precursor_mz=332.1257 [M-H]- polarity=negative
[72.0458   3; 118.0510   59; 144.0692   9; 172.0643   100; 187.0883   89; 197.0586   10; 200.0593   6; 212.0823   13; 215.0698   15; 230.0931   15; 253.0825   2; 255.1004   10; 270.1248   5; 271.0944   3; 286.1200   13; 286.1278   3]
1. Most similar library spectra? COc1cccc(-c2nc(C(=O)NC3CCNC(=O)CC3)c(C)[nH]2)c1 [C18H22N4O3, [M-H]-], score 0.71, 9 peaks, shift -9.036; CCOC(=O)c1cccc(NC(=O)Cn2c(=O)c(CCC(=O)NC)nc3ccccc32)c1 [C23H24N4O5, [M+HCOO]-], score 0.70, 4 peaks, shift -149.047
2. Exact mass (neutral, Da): 333.1325
3. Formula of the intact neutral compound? C16H19N3O5
4. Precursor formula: C16H18N3O5-
5. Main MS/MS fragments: 286.1200 C15H16N3O3-; 230.0931 C12H12N3O2-; 212.0823 C12H10N3O-; 197.0586 C8H9N2O4-; 187.0883 C11H11N2O-; 172.0643 C10H8N2O-; 144.0692 C9H8N2-; 118.0510 C4H8NO3-
6. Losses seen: CH2O2 (formic acid (or H2O + CO)) to 286.1200
7. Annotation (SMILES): COc1cccc(-c2nc(C(=O)NCC(C)(O)C(=O)O)c(C)[nH]2)c1
8. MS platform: Bruker timsTOF Pro 2
9. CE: 40 eV
10. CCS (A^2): 175.9
